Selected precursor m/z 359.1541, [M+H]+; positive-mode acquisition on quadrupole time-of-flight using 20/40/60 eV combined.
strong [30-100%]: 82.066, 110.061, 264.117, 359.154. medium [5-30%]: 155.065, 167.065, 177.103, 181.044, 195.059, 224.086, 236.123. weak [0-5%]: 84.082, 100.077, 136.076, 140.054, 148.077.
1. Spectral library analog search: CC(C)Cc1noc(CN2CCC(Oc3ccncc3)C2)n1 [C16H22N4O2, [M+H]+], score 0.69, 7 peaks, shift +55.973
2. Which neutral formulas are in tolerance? C18H22N4O2S (+1.3 ppm), C15H20F6N2O (-3.2 ppm), C10H20F6N4O3 (+8.0 ppm); 78 CHNOPSFCl formulas within 10 ppm
3. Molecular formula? C18H22N4O2S
4. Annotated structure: O=C(CN1CCC(Oc2ccccn2)C1)Nc1nc2c(s1)CCCC2
